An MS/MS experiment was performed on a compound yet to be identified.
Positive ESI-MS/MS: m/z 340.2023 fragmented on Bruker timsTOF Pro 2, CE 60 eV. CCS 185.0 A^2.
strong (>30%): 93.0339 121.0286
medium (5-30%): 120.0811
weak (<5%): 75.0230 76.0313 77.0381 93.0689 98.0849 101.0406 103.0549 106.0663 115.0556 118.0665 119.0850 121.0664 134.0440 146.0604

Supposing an [M+H]+ ion, M works out to 340.2023 - 1.0073 = 339.1950 Da.
formula_candidates=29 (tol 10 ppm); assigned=C20H25N3O2; error=+1.0 ppm; rdbe=10
Fragment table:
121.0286 C7H5O2+, loss of C13H21N3
120.0811 C8H10N+, loss of C12H16N2O2
106.0663 C7H8N+, loss of C13H18N2O2
103.0549 C8H7+, loss of C12H19N3O2
98.0849 C5H10N2+, loss of C15H16NO2
93.0339 C6H5O+, loss of C14H21N3O
77.0381 C6H5+, loss of C14H21N3O2; phenyl
We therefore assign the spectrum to C1CN(C)CCN1CCc1ccc(NC(=O)c2cccc(O)c2)cc1, a compound of formula C20H25N3O2.
